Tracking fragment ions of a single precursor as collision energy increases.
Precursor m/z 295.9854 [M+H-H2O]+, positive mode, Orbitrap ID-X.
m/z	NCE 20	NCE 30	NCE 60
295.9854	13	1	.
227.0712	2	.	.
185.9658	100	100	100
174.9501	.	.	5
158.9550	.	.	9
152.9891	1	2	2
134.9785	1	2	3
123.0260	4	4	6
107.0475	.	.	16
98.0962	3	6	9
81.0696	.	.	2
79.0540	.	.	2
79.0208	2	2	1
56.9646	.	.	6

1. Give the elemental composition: C11H12BrN3OS
2. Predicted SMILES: c1sccc1C(O)CCNc1ncc(Br)cn1
